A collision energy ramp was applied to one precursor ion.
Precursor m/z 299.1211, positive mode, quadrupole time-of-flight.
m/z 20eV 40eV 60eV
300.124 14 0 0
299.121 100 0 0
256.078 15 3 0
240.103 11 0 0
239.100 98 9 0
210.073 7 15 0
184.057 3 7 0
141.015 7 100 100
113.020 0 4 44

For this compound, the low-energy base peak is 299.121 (C14H17F2N2O3+) and the high-energy base peak is 141.015 (C7H3F2O+).
ADDUCT: [M+H]+
FORMULA: C14H16F2N2O3
SMILES: O=C(O)CCN1CCN(C(=O)c2c(F)cccc2F)CC1
NAME: 3-[4-(2,6-difluorobenzoyl)piperazin-1-yl]propanoic acid
